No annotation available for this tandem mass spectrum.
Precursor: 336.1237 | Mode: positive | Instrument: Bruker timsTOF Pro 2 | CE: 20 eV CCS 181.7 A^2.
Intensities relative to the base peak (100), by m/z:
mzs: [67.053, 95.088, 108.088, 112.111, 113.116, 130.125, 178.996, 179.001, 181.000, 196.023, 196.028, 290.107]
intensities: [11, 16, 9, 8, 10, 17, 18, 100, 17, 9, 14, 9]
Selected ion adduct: [M+H]+
What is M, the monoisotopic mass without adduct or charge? 335.1149
Q: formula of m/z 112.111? C7H14N+
Fragment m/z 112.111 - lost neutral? C8H5ClN4O2
Elemental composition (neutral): C15H18ClN5O2
Identify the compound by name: 2-chloro-N-[(5,5-dimethyloxolan-2-yl)methyl]-4-(1H-1,2,3,4-tetrazol-1-yl)benzamide
Structure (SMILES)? CC1(C)CCC(CNC(=O)c2ccc(-n3cnnn3)cc2Cl)O1
